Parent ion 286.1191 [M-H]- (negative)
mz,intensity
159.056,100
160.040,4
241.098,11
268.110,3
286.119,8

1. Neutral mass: 287.1270
2. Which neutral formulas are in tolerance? C10H18ClN7O (+0.8 ppm), C15H17N3O3 (-2.1 ppm), C8H14FN9O2 (+3.2 ppm); 13 CHNOPSFCl formulas within 5 ppm
3. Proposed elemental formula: C15H17N3O3
4. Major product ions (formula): 241.098 C14H13N2O2-, 159.056 C9H7N2O-
5. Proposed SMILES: NC(=O)C1(O)CCN(C(=O)c2cccc3cc[nH]c23)CC1
6. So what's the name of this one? 4-hydroxy-1-(1H-indole-7-carbonyl)piperidine-4-carboxamide
7. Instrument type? Orbitrap ID-X
8. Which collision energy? NCE 30%
